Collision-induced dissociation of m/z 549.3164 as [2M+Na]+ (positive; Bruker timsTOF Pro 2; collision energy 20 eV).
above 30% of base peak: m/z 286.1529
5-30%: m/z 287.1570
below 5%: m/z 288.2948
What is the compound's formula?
C14H21N3O2
Fragmentation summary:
286.1529 C14H21N3NaO2+
